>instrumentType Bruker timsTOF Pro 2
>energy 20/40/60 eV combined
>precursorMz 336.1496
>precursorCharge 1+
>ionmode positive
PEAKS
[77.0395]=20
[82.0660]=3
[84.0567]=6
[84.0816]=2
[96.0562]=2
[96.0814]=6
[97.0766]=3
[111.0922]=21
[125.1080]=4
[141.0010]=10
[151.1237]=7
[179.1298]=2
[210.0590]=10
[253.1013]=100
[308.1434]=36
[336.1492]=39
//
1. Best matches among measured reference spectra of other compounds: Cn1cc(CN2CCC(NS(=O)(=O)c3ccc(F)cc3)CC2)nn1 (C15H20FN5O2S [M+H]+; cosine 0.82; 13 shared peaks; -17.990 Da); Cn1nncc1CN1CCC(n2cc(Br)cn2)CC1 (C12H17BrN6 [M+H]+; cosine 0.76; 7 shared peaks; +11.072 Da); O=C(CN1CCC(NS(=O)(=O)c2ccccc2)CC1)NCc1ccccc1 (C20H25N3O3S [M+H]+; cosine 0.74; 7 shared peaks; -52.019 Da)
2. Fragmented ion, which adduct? [M+H]+
3. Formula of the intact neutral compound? C15H21N5O2S
4. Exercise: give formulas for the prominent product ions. 253.1013 C12H17N2O2S+; 210.0590 C10H12NO2S+; 141.0010 C6H5O2S+; 111.0922 C6H11N2+; 97.0766 C5H9N2+; 96.0814 C6H10N+; 84.0567 C3H6N3+; 77.0395 C6H5+
5. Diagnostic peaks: 77.0395 = phenyl
6. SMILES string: Cn1nncc1CN1CCC(NS(=O)(=O)c2ccccc2)CC1
